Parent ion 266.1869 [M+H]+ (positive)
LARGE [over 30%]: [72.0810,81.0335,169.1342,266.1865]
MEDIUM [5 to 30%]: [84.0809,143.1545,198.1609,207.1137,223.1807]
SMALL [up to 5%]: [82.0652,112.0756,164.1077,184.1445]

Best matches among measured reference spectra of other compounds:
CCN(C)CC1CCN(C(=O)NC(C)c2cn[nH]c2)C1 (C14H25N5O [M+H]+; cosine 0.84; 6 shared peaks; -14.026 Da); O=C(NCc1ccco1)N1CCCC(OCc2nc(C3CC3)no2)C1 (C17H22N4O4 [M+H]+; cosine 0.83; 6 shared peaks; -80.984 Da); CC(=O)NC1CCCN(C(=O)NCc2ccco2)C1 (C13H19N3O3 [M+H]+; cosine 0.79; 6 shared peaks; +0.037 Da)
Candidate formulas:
C11H24FN3O3 (-2.1 ppm), C14H23N3O2 (+2.2 ppm), C7H20FN9O (+8.1 ppm); 7 CHNOPSFCl formulas within 10 ppm
Give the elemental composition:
C14H23N3O2
What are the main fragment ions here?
169.1342 C9H17N2O+, 81.0335 C5H5O+, 72.0810 C4H10N+
Please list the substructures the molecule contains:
tertiary amine; urea; pyrrolidine; furan
Structural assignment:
CCN(C)CC1CCN(C(=O)NCc2ccco2)C1
MS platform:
Bruker timsTOF Pro 2
CE:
stepped 20/40/60 eV
CCS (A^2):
156.1
